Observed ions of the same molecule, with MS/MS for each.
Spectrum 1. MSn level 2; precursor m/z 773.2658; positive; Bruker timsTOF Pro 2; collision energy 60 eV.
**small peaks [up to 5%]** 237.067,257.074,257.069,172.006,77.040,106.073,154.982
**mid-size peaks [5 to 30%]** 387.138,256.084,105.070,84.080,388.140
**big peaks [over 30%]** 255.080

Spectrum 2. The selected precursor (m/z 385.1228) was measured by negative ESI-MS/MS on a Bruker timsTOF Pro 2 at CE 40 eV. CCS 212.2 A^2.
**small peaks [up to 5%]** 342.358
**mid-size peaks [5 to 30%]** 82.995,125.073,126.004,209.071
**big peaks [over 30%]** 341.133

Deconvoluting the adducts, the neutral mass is 386.1293 from 773.2658 as [2M+H]+, 386.1301 from 385.1228 as [M-H]-.
Which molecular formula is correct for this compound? C20H22N2O4S. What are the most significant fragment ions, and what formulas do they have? from the [2M+H]+ precursor, 172.006 C6H6NO3S+, 105.070 C8H9+, 84.080 C5H10N+. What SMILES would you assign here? O=C(O)c1ccc(C(=O)NC2CCN(C(=O)CCc3ccccc3)CC2)s1. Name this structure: 5-{[1-(3-phenylpropanoyl)piperidin-4-yl]carbamoyl}thiophene-2-carboxylic acid.
